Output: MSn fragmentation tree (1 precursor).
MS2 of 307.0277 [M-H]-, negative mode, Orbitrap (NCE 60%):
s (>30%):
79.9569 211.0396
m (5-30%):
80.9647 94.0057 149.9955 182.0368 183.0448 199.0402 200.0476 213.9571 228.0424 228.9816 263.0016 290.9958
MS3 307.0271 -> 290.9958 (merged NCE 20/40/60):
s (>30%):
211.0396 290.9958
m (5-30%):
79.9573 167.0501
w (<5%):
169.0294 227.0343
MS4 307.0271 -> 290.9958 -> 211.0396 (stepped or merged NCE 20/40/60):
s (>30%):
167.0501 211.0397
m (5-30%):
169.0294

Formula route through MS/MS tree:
C14H11O6S- -(CH4)-> C13H7O6S- -(O3S)-> C13H7O3-
- Which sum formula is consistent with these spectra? C14H12O6S
- What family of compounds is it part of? Benzene and substituted derivatives / Benzophenones
- Resolved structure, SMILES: COc1cc(O)c(C(=O)c2ccccc2)cc1S(=O)(=O)O
- Exam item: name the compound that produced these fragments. Sulisobenzone
